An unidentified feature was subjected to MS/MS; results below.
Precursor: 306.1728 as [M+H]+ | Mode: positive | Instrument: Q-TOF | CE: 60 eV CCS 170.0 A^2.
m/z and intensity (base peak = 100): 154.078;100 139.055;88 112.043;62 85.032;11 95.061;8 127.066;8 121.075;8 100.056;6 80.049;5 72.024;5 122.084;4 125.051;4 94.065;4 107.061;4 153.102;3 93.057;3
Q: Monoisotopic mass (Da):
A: 305.1652
Q: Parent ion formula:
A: C15H21FN5O+
Q: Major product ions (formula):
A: 154.078 C7H9FN3+; 127.066 C6H8FN2+; 125.051 C6H6FN2+; 121.075 C7H9N2+; 112.043 C5H5FN2+; 107.061 C6H7N2+; 95.061 C5H7N2+; 80.049 C5H6N+
Q: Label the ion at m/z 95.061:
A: C5H7N2+
Q: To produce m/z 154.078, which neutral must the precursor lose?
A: C8H12N2O
Q: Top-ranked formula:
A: C15H20FN5O
Q: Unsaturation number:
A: 8
Q: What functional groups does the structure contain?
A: aniline nitrogen, pyrazole, pyrimidine, aryl fluoride
Q: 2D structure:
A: CCc1ncnc(NCC2CCOC2c2cnn(C)c2)c1F
